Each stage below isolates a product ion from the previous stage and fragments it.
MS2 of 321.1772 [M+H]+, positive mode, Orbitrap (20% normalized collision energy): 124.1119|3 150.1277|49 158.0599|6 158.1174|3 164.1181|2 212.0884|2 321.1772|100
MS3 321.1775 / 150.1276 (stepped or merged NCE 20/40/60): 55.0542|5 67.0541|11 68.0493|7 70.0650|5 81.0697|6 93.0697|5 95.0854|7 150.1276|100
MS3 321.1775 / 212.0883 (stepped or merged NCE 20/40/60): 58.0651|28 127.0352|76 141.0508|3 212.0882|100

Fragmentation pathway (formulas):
C18H23F2N2O+, minus C8H7F2NO gives C10H16N+
C18H23F2N2O+, minus C7H11N gives C11H12F2NO+
{"formula": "C18H22F2N2O", "smiles": "O=C(Cc1ccc(F)cc1F)N1CC(N2CC3CCCC3C2)C1"}
